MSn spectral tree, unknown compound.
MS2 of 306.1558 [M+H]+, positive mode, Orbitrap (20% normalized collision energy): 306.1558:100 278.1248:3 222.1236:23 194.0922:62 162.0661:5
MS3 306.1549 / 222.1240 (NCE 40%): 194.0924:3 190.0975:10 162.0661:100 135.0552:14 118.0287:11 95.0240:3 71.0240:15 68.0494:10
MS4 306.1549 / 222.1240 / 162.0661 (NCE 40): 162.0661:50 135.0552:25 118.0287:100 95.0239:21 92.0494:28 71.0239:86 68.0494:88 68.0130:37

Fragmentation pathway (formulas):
C14H20N5O3+, minus C3H4N2O gives C11H16N3O2+, minus C3H8O gives C8H8N3O+
Question: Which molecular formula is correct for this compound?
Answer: C14H19N5O3
Question: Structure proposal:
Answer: CCOc1cc(N2CC(OC)CC2c2nnc(C)o2)ncn1
